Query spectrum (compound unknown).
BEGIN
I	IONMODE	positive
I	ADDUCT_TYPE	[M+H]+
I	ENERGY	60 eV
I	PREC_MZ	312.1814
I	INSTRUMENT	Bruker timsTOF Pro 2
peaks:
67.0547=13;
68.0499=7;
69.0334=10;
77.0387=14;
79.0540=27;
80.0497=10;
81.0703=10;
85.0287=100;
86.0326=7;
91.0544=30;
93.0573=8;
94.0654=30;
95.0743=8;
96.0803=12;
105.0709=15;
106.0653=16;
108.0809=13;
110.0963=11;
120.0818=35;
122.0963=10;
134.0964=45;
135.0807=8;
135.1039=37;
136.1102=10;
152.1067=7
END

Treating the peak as [M+H]+ leaves a neutral of 312.1814 - 1.0073 = 311.1741 Da.
Elemental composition C16H25NO5 (+2.7 ppm, RDBE 5), picked from 18 formulas within 10 ppm.
Peak-by-peak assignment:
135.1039 C9H13N+, loss of C7H13O5
134.0964 C9H12N+, loss of C7H14O5
120.0818 C8H10N+, loss of C8H16O5
106.0653 C7H8N+, loss of C9H18O5
105.0709 C8H9+, loss of C8H17NO5
94.0654 C6H8N+, loss of C10H18O5
91.0544 C7H7+, loss of C9H19NO5
85.0287 C4H5O2+, loss of C12H21NO3
79.0540 C6H7+, loss of C10H19NO5
Result: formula C16H25NO5, SMILES CCOC1CC1C(=O)N1CCC(C2OCCC2C(=O)O)CC1
